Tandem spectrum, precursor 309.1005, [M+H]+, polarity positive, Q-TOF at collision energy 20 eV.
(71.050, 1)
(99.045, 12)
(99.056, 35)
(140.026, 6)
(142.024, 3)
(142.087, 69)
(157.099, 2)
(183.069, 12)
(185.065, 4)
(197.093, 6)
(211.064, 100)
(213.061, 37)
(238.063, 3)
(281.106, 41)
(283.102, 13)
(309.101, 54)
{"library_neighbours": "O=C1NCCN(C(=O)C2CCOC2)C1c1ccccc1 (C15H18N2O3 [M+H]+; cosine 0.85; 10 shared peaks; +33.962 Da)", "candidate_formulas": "C14H9FN8 (-0.6 ppm), C8H17ClN8OS (-0.8 ppm), C15H17ClN2O3 (+1.5 ppm); 55 CHNOPSFCl formulas within 10 ppm", "formula": "C15H17ClN2O3", "fragments": "281.106 C14H18ClN2O2+, 211.064 C10H12ClN2O+, 142.087 C7H12NO2+, 99.056 C4H7N2O+, 99.045 C5H7O2+", "smiles": "O=C1NCCN(C(=O)C2CCOC2)C1c1ccccc1Cl"}
